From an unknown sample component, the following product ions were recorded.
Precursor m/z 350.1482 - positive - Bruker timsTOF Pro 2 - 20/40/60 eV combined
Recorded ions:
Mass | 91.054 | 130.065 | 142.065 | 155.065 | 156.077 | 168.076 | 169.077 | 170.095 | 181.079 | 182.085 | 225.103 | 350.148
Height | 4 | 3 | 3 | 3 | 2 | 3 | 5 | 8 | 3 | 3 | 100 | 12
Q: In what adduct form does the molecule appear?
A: [M+H]+
Q: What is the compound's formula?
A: C18H18F3N3O
Q: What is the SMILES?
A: Cc1ccccc1-n1nc(C(=O)N2CCC2C(F)(F)F)c2c1CCC2
